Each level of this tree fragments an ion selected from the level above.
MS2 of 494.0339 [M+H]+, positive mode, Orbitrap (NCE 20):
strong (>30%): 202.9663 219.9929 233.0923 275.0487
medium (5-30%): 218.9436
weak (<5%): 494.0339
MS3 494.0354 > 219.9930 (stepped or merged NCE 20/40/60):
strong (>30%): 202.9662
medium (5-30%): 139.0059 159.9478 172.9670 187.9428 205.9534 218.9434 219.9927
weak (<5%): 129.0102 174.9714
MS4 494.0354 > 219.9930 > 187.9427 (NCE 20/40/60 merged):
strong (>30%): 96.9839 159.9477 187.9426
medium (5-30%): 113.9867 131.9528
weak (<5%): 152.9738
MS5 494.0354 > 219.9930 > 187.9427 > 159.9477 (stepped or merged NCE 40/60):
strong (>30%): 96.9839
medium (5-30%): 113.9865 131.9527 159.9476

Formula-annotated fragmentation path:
C21H18Cl2N3O5S+ -(C13H10N2O3S)-> C8H8Cl2NO2+ -(CH6N)-> C7H2Cl2O2+ -(CO)-> C6H2Cl2O+
Formula: C21H17Cl2N3O5S
Name: N-[3-({[(3,5-dichloro-2-methoxybenzoyl)amino]carbothioyl}amino)-4-methoxyphenyl]-2-furamide
Smiles: COc1ccc(NC(=O)c2ccco2)cc1NC(=S)NC(=O)c1cc(Cl)cc(Cl)c1OC
